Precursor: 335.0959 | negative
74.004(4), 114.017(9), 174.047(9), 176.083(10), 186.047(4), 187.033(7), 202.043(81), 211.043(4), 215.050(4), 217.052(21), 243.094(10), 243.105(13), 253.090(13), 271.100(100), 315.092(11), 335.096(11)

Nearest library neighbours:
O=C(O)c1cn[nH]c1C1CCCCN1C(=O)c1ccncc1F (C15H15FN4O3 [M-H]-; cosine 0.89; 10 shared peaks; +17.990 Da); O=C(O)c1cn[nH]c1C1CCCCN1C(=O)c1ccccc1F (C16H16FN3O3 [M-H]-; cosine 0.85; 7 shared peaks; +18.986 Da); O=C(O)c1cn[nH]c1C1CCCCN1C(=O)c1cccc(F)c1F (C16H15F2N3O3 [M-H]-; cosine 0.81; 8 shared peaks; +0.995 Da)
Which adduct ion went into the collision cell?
[M-H]-
Possible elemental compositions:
C15H14F2N4O3 (-0.7 ppm), C11H18F5N2O2P (+1.7 ppm), C14H21FO6S (-3.3 ppm), C14H19ClF2N2O3 (-6.1 ppm); 83 CHNOPSFCl formulas within 10 ppm
So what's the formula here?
C15H14F2N4O3
Which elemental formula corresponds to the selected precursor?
C15H13F2N4O3-
Assign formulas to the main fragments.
271.100 C14H12FN4O-; 253.090 C14H10FN4-; 243.105 C13H12FN4-
Please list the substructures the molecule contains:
carboxylic acid, amide, pyridine, piperidine, pyrazole, aryl fluoride
Molecule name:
5-[1-(3,5-difluoropyridine-2-carbonyl)piperidin-2-yl]-1H-pyrazole-4-carboxylic acid
Write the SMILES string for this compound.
O=C(O)c1cn[nH]c1C1CCCCN1C(=O)c1ncc(F)cc1F
Which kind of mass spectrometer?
Bruker timsTOF Pro 2
Energy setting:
stepped 20/40/60 eV
CCS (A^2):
242.8
